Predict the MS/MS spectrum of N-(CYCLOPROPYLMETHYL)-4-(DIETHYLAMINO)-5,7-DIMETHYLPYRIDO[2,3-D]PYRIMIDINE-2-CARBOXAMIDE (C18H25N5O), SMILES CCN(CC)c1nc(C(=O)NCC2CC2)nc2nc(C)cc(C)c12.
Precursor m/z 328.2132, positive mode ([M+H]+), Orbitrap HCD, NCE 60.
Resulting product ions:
55.054/22 C4H7+
134.096/12
158.071/100 C9H8N3+
159.092/15
160.087/13 C9H10N3+
173.082/14 C9H9N4+
229.145/33 C13H17N4+
274.167/13 C14H20N5O+
